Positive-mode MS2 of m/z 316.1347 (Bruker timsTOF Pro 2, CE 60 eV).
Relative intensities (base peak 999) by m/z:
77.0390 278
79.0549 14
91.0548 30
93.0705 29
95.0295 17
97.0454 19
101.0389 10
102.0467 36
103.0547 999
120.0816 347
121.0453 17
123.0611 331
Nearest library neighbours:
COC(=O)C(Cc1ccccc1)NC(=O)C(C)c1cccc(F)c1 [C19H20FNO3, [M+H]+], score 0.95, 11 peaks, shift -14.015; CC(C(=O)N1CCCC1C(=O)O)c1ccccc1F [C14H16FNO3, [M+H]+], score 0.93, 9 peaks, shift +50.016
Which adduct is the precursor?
[M+H]+
State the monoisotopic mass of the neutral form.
315.1271
Formula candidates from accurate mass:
C18H18FNO3 (+1.1 ppm), C14H17N7S (+2.6 ppm), C12H23ClFNO5 (+8.1 ppm); 43 CHNOPSFCl formulas within 10 ppm
Best-fit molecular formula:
C18H18FNO3
Any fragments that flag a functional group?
77.0390 = phenyl
Canonical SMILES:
CC(C(=O)NC(Cc1ccccc1)C(=O)O)c1ccccc1F
